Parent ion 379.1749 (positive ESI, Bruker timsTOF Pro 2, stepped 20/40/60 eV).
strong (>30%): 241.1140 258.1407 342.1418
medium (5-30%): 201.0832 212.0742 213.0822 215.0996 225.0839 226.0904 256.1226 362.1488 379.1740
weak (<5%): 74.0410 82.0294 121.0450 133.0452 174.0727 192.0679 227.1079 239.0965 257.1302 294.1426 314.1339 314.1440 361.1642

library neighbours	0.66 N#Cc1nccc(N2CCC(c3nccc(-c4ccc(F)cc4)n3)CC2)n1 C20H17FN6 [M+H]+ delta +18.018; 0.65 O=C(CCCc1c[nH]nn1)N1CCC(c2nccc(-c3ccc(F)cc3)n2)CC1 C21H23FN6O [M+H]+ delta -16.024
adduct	[M+H]+
formula	C19H21F3N4O
fragments	362.1488 C19H19F3N3O+; 342.1418 C19H18F2N3O+; 256.1226 C15H15FN3+; 241.1140 C15H14FN2+; 239.0965 C15H12FN2+; 226.0904 C14H11FN2+; 213.0822 C13H10FN2+; 212.0742 C13H9FN2+
smiles	NCC(F)(F)CC(=O)N1CCC(c2nccc(-c3ccc(F)cc3)n2)CC1
